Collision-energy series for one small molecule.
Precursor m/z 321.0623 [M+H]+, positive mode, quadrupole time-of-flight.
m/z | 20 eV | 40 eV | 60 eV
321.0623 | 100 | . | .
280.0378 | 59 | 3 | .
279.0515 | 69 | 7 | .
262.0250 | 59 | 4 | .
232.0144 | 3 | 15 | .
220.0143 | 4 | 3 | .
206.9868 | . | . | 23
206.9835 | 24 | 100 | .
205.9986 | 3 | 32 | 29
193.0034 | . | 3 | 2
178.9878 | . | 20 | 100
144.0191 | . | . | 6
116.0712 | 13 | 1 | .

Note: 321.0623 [C13H13ClF3N2O2+] is the top peak at low CE, replaced by 178.9878 [C7H3ClF3+] once the energy is high.
- Peak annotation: 279.0515 C11H11ClF3N2O+, 262.0250 C11H8ClF3NO+, 232.0144 C10H6ClF3N+, 206.9835 C8H3ClF3O+, 205.9986 C8H4ClF3N+, 178.9878 C7H3ClF3+
- MolecularFormula: C13H12ClF3N2O2
- Candidate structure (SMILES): CC(=O)N1CC(NC(=O)c2cc(Cl)cc(C(F)(F)F)c2)C1
